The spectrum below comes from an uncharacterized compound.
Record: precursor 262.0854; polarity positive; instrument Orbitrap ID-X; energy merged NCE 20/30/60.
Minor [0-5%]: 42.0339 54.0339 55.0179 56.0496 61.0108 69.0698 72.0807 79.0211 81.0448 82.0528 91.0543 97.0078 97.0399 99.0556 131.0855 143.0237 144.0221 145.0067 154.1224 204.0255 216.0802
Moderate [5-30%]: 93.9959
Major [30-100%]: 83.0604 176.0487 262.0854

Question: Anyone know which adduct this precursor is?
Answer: [M+H]+
Question: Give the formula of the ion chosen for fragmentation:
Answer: C9H16N3O4S+
Question: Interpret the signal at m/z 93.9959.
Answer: CH4NO2S+
Question: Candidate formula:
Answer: C9H15N3O4S
Question: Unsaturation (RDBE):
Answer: 4
Question: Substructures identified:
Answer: carboxylic acid, sulfonamide, pyrazole
Question: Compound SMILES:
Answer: CN(C(C)(C)C(=O)O)S(=O)(=O)c1ccnn1C
